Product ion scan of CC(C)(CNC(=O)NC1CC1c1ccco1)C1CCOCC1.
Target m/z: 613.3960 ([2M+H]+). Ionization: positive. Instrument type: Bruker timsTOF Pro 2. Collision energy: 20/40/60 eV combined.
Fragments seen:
strong (>30%): 307.2025 [C17H27N2O3+] 124.0762 [C7H10NO+] 81.0342 [C5H5O+]
medium (5-30%): 107.0495 [C7H7O+]
weak (<5%): 184.1340 [C10H18NO2+] 141.1280 [C9H17O+] 83.0498 [C5H7O+] 79.0551 [C6H7+]
